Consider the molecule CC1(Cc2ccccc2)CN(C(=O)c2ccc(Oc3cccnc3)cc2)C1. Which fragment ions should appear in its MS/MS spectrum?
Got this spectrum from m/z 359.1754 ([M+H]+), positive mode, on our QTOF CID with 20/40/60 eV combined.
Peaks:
91.055:14[C7H7+] 105.070:6[C8H9+] 115.055:18[C9H7+] 117.070:14[C9H9+] 129.070:3[C10H9+] 130.078:6[C10H10+] 141.058:12[C10H7N+] 142.065:14[C10H8N+] 145.102:11[C11H13+] 170.061:7[C11H8NO+] 171.068:6[C11H9NO+] 172.075:5[C11H10NO+] 198.056:86[C12H8NO2+] 215.082:7[C12H11N2O2+] 227.082:4[C13H11N2O2+] 359.176:100[C23H23N2O2+]
